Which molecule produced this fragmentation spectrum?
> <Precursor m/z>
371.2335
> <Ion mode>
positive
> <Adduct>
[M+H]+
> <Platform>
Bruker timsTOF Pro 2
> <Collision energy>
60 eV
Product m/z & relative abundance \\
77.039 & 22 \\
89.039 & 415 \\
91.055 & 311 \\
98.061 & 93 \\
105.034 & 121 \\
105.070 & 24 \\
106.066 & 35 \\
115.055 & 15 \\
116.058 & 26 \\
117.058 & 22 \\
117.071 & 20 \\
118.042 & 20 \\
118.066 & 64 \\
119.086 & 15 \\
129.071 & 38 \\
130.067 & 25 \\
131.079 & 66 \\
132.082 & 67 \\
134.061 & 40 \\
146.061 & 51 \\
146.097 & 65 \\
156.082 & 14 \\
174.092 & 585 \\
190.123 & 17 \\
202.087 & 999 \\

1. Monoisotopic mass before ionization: 370.2256
2. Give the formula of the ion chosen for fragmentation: C22H31N2O3+
3. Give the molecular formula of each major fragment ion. 202.087 C12H12NO2+; 174.092 C11H12NO+; 146.097 C10H12N+; 132.082 C9H10N+; 105.034 C7H5O+; 98.061 C5H8NO+; 91.055 C7H7+; 89.039 C7H5+
4. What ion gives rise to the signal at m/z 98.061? C5H8NO+
5. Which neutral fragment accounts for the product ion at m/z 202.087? C10H19NO
6. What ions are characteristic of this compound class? 105.034 = benzoyl, 91.055 = benzyl/tropylium
7. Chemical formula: C22H30N2O3
8. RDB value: 9
9. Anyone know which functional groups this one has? amide; lactam; benzene ring; piperidine
10. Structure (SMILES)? O=C1CCCN1Cc1ccc(C(=O)N2CCC(OC3CCCC3)CC2)cc1
